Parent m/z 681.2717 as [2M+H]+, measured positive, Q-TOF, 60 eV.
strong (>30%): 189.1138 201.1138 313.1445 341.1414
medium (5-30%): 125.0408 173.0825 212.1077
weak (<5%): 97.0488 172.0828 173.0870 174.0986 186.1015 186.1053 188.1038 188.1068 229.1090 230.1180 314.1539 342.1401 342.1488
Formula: C18H17FN4O2
Smiles: CCn1cnnc1-c1ccccc1NC(=O)COc1ccccc1F
